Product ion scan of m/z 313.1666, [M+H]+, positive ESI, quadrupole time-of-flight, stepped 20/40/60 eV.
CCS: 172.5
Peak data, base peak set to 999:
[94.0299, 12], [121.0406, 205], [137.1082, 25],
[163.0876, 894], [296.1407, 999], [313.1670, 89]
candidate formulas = C9H22ClFN8O (+1.3 ppm), C17H20N4O2 (+2.2 ppm), C12H20F4N4O (+6.4 ppm), C12H18F2N8 (-9.4 ppm); 31 CHNOPSFCl formulas within 10 ppm
formula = C17H20N4O2
fragments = 296.1407 C17H18N3O2+; 163.0876 C9H11N2O+; 121.0406 C6H5N2O+
neutral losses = H3N (ammonia) to 296.1407
smiles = Cc1ccc(C(N)=O)cc1NC(=O)c1cnn2c1CC(C)CC2
name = N-(5-carbamoyl-2-methylphenyl)-5-methyl-4H,5H,6H,7H-pyrazolo[1,5-a]pyridine-3-carboxamide
